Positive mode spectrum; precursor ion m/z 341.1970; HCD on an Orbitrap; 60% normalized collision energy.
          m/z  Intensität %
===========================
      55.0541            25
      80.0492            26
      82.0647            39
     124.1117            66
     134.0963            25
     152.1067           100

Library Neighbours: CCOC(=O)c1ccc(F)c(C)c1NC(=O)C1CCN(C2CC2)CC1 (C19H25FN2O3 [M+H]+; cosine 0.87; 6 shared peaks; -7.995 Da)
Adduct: [M+H]+
Formula: C19H24N4O2
Smiles: [nH]1c(C(=O)NC)cc2cc(NC(=O)C3CCN(C4CC4)CC3)ccc12
